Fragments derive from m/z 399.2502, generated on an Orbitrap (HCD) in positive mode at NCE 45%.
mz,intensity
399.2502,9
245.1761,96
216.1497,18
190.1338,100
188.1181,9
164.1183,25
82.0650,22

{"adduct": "[M+H]+", "formula": "C21H30N6O2", "smiles": "Cc1nc(C2CC2)nc(N2CCN(Cc3nnc(C4CCOCC4)o3)CC2)c1C"}
